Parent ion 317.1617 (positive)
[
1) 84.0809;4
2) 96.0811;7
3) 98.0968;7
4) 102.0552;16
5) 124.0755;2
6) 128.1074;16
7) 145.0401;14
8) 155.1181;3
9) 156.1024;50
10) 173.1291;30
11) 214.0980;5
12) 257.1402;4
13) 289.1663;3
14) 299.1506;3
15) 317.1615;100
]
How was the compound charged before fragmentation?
[M+H]+
Formulas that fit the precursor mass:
C13H27ClF2N2S (-2.3 ppm), C16H20N4O3 (+2.8 ppm), C13H26F2O4S (+7.7 ppm), C13H21F5N2O (-9.4 ppm); 36 CHNOPSFCl formulas within 10 ppm
Composition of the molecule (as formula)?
C16H20N4O3
Key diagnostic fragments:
84.0809 = tetrahydropyridinium (piperidine type)
Detected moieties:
amide; methoxy; benzene ring; piperidine; pyrazole
Annotation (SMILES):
COCC(=O)N1CCC(NC(=O)c2n[nH]c3ccccc23)CC1
Which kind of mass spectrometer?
Bruker timsTOF Pro 2
Energy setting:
20 eV
Collision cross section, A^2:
174.5
